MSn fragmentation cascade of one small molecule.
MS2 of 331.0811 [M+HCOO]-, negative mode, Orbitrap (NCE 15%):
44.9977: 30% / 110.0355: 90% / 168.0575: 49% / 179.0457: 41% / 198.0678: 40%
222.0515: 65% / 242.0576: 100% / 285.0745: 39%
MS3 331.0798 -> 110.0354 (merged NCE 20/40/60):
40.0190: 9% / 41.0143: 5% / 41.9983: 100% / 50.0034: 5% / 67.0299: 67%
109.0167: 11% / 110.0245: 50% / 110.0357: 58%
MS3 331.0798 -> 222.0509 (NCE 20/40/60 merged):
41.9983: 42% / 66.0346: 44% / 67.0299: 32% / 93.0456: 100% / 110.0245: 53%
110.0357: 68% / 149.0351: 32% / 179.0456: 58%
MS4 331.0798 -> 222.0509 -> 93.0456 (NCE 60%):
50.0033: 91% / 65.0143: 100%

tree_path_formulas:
C10H12FN6O6- -(C6H8FN3O5)-> C4H4N3O-
C10H12FN6O6- -(CH4FN3O2)-> C9H8N3O4-
{"formula": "C9H11FN6O4", "name": "Azvudine", "smiles": "[N-]=[N+]=NC1(CO)OC(n2ccc(N)nc2=O)C(F)C1O"}
